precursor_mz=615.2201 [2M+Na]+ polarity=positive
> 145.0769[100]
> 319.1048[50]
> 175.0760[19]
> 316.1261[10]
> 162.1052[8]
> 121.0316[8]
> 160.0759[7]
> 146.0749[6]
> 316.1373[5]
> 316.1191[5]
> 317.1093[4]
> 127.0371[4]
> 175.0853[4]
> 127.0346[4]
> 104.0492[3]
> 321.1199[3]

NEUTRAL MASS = 296.1161
FORMULA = C17H16N2O3
FRAGMENTS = 319.1048 C17H16N2NaO3+, 160.0759 C10H10NO+, 145.0769 C9H9N2+, 104.0492 C7H6N+
SMILES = O=C1CC(CNC(=O)c2cccc(O)c2)c2ccccc2N1
INSTRUMENT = Bruker timsTOF Pro 2
COLLISION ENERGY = 60 eV
CCS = 242.8
